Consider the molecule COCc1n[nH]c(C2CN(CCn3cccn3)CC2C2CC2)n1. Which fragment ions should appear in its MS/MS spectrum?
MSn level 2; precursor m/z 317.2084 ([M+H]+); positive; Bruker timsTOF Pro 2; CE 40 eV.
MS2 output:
- 5–30 %: 77.040 [C6H5+] 79.055 [C6H7+] 91.055 [C7H7+] 94.066 [C6H8N+] 106.066 [C7H8N+] 120.081 [C8H10N+] 134.071 [C7H8N3+] 134.083 [C8H10N2+] 134.096 [C9H12N+] 148.112 151.088 [C8H11N2O+] 162.102 [C9H12N3+] 174.104 [C10H12N3+] 189.140 [C12H17N2+] 217.144 [C12H17N4+] 218.150 231.159
- > 30 %: 136.113 [C9H14N+] 163.123 [C10H15N2+] 249.171 [C13H21N4O+]
